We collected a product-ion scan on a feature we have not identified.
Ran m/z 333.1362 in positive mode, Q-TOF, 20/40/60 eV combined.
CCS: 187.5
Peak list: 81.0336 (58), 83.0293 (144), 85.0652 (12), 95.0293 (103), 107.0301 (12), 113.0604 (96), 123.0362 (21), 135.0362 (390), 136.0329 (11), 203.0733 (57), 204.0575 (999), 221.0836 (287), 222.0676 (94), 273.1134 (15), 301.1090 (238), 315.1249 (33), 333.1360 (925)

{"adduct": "[M+H]+", "neutral_mass": "332.1285", "precursor_ion": "C16H18FN4O3+", "fragments": "301.1090 C15H14FN4O2+; 221.0836 C10H10FN4O+; 204.0575 C10H7FN3O+", "neutral_losses": "CH4O (methanol) to 301.1090", "formula": "C16H17FN4O3", "rdbe": "10", "groups": "ester; amide; methoxy; benzene ring; aryl fluoride", "name": "methyl (1s,3s)-3-[1-(4-fluorophenyl)-5-methyl-1H-1,2,4-triazole-3-amido]cyclobutane-1-carboxylate", "smiles": "COC(=O)C1CC(NC(=O)c2nc(C)n(-c3ccc(F)cc3)n2)C1"}
